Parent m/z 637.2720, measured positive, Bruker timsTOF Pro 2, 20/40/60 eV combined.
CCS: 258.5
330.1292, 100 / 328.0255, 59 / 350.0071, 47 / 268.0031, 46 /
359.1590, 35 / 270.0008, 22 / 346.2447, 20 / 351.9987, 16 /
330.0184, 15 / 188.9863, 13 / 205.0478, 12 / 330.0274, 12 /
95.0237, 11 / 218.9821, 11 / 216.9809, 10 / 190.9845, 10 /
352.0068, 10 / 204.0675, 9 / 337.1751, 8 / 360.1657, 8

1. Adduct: [2M+Na]+
2. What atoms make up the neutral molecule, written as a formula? C16H21NO5
3. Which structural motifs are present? carboxylic acid; amide; methoxy; benzene ring
4. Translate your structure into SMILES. COc1ccc(C(=O)NC2(C(=O)O)CCCCC2)c(OC)c1
